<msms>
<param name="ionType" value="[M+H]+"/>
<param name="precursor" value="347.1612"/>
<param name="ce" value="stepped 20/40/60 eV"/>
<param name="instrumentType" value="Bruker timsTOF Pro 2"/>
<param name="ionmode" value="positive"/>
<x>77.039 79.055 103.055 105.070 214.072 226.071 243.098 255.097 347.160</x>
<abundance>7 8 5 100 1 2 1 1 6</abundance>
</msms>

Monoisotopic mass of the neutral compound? 346.1529
Possible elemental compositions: C15H29ClF2O2S (-1.6 ppm), C11H20ClFN10 (-1.7 ppm), C18H22N2O5 (+3.0 ppm), C17H23N4O2P (-5.6 ppm), C13H20F2N6O3 (-7.4 ppm); 63 CHNOPSFCl formulas within 10 ppm
Elemental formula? C18H22N2O5
Annotated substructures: carboxylic acid, amide, lactam, benzene ring, morpholine
What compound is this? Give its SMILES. Cc1ccc(CN2CC(C(=O)N3CCOC(C(=O)O)C3)CC2=O)cc1
